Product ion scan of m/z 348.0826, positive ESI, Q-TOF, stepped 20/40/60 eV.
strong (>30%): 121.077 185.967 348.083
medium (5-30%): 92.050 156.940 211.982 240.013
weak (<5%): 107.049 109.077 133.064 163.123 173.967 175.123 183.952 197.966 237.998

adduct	[M+H]+
neutral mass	347.0746
formula	C15H18BrN5
fragments	240.013 C9H11BrN3+; 211.982 C7H7BrN3+; 185.967 C5H5BrN3+; 121.077 C7H9N2+; 92.050 C6H6N+
smiles	Cc1cccc(NCC2CCN(c3ncc(Br)cn3)C2)n1
